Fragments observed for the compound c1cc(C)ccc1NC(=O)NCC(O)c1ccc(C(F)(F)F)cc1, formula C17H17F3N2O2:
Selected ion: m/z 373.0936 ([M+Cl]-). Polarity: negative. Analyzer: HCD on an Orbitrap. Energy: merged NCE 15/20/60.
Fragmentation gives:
373.0924 100%
230.0422 37%
337.1157 24% [C17H16F3N2O2-]
41.9980 10% [CNO-]
202.0473 6%
163.9657 5%
145.0261 5% [C7H4F3-]
